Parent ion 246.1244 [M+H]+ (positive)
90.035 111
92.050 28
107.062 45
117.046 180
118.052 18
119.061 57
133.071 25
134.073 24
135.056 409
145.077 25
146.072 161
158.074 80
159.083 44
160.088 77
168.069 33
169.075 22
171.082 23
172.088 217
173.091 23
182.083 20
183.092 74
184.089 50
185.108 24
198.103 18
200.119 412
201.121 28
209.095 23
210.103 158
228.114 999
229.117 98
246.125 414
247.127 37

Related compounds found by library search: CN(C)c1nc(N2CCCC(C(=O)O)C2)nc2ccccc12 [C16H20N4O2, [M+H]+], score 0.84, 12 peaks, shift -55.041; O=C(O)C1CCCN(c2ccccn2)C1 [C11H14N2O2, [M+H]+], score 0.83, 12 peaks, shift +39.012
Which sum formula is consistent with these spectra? C13H15N3O2
Ring/double-bond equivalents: 8
Structural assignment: Cc1ccc(C#N)c(N2CCCC(C(=O)O)C2)n1
Instrument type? Bruker timsTOF Pro 2
Which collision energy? stepped 20/40/60 eV
CCS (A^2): 152.5
